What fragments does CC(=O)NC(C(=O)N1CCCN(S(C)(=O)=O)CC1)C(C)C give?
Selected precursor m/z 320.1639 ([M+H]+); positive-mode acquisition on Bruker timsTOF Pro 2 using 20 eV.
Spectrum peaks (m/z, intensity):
mz,intensity
114.0934,5
142.0879,3
143.0911,4
179.0855,100
180.0931,9
181.0787,10
320.1610,6
Ion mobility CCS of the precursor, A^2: 163.5
